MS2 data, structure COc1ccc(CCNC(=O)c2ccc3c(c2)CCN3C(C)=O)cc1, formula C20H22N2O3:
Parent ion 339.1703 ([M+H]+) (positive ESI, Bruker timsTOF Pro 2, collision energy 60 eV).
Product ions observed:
Peak m/z	abundance	ion
146.061	999	C9H8NO+
118.066	849	C8H8N+
105.071	487	C8H9+
103.055	396	C8H7+
79.054	384	C6H7+
77.039	347	C6H5+
91.055	281	C7H7+
135.081	196	C9H11O+
120.057	172	C8H8O+
117.058	140	C8H7N+
120.082	54	C8H10N+
119.050	32	C8H7O+
CCS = 185.2
